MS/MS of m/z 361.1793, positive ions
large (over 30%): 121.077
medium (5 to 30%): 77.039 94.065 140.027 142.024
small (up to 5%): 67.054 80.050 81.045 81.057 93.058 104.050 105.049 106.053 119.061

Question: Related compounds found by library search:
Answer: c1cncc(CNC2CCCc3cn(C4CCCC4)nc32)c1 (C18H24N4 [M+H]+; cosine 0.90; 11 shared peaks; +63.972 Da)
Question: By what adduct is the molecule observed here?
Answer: [M+H]+
Question: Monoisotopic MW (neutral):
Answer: 360.1717
Question: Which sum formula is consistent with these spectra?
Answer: C19H25ClN4O
Question: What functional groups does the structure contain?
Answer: amide, aniline nitrogen, benzene ring, pyrazole, aryl chloride
Question: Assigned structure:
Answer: c1ccc(NCC(=O)NC2CCCc3c2cnn3C(C)(C)C)c(Cl)c1
Question: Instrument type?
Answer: Bruker timsTOF Pro 2
Question: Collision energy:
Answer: 60 eV
Question: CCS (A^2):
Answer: 185.9
